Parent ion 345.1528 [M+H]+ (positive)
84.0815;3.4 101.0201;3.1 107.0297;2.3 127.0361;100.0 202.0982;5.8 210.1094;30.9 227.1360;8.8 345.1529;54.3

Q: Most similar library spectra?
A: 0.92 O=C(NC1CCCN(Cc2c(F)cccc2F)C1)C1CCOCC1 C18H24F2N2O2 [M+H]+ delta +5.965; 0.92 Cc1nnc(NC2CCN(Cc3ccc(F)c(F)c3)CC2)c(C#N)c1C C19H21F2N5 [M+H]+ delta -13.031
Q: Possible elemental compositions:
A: C15H27F3OS2 (-0.1 ppm), C18H18F2N4O (+1.9 ppm), C19H27Cl2F (-5.4 ppm); 65 CHNOPSFCl formulas within 10 ppm
Q: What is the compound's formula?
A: C18H18F2N4O
Q: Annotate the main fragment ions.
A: 227.1360 C12H17F2N2+; 210.1094 C12H14F2N+; 127.0361 C7H5F2+
Q: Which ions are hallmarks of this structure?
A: 84.0815 = tetrahydropyridinium (piperidine type)
Q: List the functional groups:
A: amide; tertiary amine; nitrile; benzene ring; piperidine; aryl fluoride
Q: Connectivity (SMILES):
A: C1CC(NC(=O)c2cc(C#N)c[nH]2)CN(Cc2c(F)cccc2F)C1
Q: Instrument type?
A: Bruker timsTOF Pro 2
Q: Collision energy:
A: stepped 20/40/60 eV
Q: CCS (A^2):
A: 188.0
